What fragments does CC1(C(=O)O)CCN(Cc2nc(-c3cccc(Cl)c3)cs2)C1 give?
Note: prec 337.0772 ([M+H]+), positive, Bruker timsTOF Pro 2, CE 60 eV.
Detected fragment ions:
>30%: m/z 84.0811 142.0868
5-30%: m/z 82.0652 96.0810 114.0917 167.9798
<5%: m/z 67.0546
CCS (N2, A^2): 178.7
